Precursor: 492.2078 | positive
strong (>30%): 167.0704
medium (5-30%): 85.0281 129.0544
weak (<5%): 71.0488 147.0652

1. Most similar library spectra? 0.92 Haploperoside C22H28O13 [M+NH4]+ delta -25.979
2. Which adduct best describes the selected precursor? [M+NH4]+
3. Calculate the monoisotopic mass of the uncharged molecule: 474.1737
4. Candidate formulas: C17H26F4N4O7 (+0.4 ppm), C21H30O12 (+0.5 ppm), C21H32FN2O5PS (-2.9 ppm); 151 CHNOPSFCl formulas within 5 ppm
5. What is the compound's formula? C21H30O12
6. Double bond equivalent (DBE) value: 7
7. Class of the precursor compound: Organic oxygen compounds > Organooxygen compounds > Carbohydrates and carbohydrate conjugates
8. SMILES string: C1(OCC2OC(Oc3ccc(C(C)=O)cc3OC)C(O)C(O)C2O)OC(C)C(O)C(O)C1O
9. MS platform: Orbitrap ID-X
10. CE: NCE 20
